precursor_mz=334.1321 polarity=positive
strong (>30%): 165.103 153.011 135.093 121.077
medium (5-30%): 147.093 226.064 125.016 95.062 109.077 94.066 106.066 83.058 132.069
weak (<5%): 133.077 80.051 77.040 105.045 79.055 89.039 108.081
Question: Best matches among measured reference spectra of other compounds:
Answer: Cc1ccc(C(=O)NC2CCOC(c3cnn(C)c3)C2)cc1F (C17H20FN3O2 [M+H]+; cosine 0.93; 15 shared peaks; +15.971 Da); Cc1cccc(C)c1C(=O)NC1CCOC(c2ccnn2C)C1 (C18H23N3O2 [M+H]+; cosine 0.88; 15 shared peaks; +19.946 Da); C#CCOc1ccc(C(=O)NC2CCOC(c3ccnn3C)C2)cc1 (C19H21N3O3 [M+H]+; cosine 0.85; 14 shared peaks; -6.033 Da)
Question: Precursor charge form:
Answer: [M+H]+
Question: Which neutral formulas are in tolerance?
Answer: C10H19F4N5OS (+0.5 ppm), C17H20ClN3O2 (+1.3 ppm), C14H24Cl2F3N (+3.1 ppm); 58 CHNOPSFCl formulas within 10 ppm
Question: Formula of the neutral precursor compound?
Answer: C17H20ClN3O2
Question: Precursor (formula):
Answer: C17H21ClN3O2+
Question: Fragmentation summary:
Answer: 226.064 C11H13ClNO2+, 165.103 C9H13N2O+, 153.011 C8H6ClO+, 135.093 C8H11N2+, 125.016 C7H6Cl+, 121.077 C7H9N2+, 109.077 C6H9N2+, 95.062 C5H7N2+
Question: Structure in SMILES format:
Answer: Cc1ccc(C(=O)NC2CCOC(c3cnn(C)c3)C2)c(Cl)c1
Question: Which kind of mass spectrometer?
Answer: Bruker timsTOF Pro 2
Question: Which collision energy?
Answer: 20/40/60 eV combined
Question: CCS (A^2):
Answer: 179.1
